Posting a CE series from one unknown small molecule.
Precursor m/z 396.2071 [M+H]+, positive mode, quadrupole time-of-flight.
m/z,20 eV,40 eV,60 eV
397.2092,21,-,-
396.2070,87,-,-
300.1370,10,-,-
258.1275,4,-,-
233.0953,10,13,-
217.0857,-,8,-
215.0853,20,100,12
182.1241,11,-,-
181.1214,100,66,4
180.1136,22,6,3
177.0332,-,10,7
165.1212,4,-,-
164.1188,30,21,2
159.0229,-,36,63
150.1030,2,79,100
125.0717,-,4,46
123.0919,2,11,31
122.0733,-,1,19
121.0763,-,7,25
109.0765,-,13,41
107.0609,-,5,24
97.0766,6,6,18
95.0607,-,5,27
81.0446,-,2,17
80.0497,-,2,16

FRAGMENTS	180.1136 C9H14N3O+; 164.1188 C9H14N3+; 150.1030 C8H12N3+; 125.0717 C6H9N2O+; 123.0919 C7H11N2+; 121.0763 C7H9N2+; 109.0765 C6H9N2+; 107.0609 C6H7N2+
FORMULA	C18H29N5O3S
SMILES	n1c(C)c(S(=O)(=O)N2CCOC(c3cnn(CC)c3)C2)c(C)n1CC(C)C
NAME	4-{[3,5-dimethyl-1-(2-methylpropyl)-1H-pyrazol-4-yl]sulfonyl}-2-(1-ethyl-1H-pyrazol-4-yl)morpholine
